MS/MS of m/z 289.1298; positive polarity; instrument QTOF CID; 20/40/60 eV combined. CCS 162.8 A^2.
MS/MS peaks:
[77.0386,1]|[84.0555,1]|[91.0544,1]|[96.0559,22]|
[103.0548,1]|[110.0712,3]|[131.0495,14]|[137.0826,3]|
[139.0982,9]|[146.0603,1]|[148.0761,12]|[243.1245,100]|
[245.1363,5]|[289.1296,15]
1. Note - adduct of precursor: [M+H]+
2. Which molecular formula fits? C14H16N4O3
3. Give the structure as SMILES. Cc1n[nH]c(CN2CCOc3ccccc3C2C(=O)O)n1
